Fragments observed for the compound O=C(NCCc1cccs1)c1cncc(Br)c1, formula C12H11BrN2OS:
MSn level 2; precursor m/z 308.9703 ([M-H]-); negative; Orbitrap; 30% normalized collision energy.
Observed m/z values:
above 30% of base peak: m/z 78.918 [Br-]
5-30%: m/z 41.998 [CNO-] 155.945 [C5H3BrN-] 198.950 [C6H4BrN2O-] 308.969 [C12H10BrN2OS-]
